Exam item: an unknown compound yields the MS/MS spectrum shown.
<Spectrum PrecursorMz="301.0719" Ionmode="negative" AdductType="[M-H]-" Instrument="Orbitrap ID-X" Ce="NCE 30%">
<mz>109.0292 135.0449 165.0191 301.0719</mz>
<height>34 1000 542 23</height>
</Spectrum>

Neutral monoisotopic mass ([M-H]-): 301.0719 + 1.0073 = 302.0792 Da
5 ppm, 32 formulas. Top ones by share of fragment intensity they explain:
C16H14O6 +0.5 ppm, 100%
C14H16F2O3S +1.2 ppm, 100%
C9H14N6O4S -1.8 ppm, 100%
C11H15ClN4O4 +3.3 ppm, 100%
C13H15FO7 -3.3 ppm, 100%
Candidate C16H14O6 preferred (+0.5 ppm, RDBE 10); candidates such as C13H15FO7 achieve the same coverage only with more heteroatom kinds.
MS2 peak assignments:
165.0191 C8H5O4-, loss of C8H8O2
135.0449 C8H7O2-, loss of C8H6O4
109.0292 C6H5O2-, loss of C10H8O4
For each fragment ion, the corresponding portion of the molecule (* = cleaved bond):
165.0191 *Oc1cc(OC)cc(O)c1C(*)=O
135.0449 *CC(*)c1cc(O)cc(O)c1
109.0292 *c1cc(O)cc(O)c1
It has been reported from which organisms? Vitex agnus-castus, Dodonaea viscosa
Result: Blumeatin | C16H14O6 | Oc1cc(O)cc(C2CC(=O)c3c(O)cc(OC)cc3O2)c1
